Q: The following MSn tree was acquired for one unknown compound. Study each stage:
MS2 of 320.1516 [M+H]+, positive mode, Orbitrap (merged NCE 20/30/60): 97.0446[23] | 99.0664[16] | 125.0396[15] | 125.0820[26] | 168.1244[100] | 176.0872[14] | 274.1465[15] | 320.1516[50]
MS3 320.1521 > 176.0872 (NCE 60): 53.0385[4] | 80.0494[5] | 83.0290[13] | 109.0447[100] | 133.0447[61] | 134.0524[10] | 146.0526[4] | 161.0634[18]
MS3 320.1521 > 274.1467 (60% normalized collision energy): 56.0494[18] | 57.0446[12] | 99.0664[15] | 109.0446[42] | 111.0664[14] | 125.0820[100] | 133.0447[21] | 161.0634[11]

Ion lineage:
C15H19FN5O2+ -(C4H8N4O2)-> C11H11FN+
C15H19FN5O2+ -(CH2O2)-> C14H17FN5+
What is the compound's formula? C15H18FN5O2
2D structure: Cn1cnnc1N1CCN(C(C(=O)O)c2ccc(F)cc2)CC1
